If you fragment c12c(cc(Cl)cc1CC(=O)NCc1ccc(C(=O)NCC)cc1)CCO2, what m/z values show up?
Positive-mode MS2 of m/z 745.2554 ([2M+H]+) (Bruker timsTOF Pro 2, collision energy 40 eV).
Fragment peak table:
mz,intensity,formula
106.0657,18,C7H8N+
150.0923,19,C9H12NO+
162.0920,100,C10H12NO+
173.1081,7,C11H13N2+
212.0466,2,C10H11ClNO2+
CCS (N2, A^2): 259.8
